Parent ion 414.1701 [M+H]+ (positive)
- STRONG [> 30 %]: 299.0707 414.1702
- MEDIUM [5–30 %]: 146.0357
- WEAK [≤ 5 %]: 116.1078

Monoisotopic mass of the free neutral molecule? 413.1619
Elemental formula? C21H24ClN5O2
What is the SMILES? CC1(C)CN(C(CNC(=O)c2cnn3ncccc23)c2ccc(Cl)cc2)CCO1
Instrument: Bruker timsTOF Pro 2
Collision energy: 20 eV
Collision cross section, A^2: 201.7
